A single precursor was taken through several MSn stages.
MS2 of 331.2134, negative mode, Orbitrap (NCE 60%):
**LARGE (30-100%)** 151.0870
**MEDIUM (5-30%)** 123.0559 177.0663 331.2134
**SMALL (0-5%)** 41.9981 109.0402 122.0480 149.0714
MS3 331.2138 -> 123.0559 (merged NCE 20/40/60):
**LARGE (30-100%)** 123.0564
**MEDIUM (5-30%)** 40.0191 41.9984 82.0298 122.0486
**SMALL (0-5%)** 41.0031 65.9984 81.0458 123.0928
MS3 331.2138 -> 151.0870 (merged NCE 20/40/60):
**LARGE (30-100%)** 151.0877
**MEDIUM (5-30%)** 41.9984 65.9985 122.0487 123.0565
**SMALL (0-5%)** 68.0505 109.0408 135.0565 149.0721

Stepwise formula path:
C18H27N4O2- -(C10H16N2O)-> C8H11N2O-
Q: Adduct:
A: [M-H]-
Q: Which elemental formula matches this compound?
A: C18H28N4O2
Q: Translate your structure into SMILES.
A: Cc1nc(C(C)C)[nH]c(=O)c1C(=O)NC1C2CCCC1CC(N)C2
